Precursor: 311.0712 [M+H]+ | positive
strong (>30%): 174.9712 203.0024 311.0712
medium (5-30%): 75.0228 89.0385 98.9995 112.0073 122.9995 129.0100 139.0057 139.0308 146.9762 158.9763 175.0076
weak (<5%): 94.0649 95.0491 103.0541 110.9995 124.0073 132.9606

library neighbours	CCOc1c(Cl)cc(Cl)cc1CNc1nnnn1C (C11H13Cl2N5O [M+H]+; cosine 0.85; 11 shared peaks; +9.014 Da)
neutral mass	310.0640
formula	C15H16Cl2N2O
fragments	203.0024 C9H9Cl2O+, 175.0076 C8H9Cl2+, 174.9712 C7H5Cl2O+, 158.9763 C7H5Cl2+, 146.9762 C6H5Cl2+, 139.0308 C8H8Cl+, 122.9995 C7H4Cl+, 75.0228 C6H3+
smiles	CCOc1c(Cl)cc(Cl)cc1CNCc1cccnc1
name	N-(3,5-dichloro-2-ethoxybenzyl)-N-(3-pyridinylmethyl)amine
instrument	Orbitrap ID-X, MSn scans merged into one pseudo-MS2
collision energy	NCE 15/20/30/40/60 merged
